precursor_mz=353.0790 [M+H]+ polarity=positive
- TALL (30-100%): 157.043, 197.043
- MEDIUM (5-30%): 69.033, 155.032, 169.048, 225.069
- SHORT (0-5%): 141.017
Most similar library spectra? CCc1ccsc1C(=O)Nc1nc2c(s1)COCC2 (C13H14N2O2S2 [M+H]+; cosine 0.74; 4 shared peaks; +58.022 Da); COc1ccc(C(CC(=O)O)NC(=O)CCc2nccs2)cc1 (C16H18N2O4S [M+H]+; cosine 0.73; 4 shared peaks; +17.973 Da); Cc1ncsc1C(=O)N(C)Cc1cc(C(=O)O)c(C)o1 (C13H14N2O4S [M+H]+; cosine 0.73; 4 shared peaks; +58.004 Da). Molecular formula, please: C16H17FN2O2S2. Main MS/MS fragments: 225.069 C10H13N2O2S+; 197.043 C10H10FOS+; 169.048 C9H10FS+; 157.043 C6H9N2OS+; 155.032 C8H8FS+; 141.017 C7H6FS+; 69.033 C4H5O+. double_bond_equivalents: 9. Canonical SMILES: CC(=O)c1sc(NC(=O)CCCSc2ccc(F)cc2)nc1C. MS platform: Orbitrap ID-X. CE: 30% (normalized).
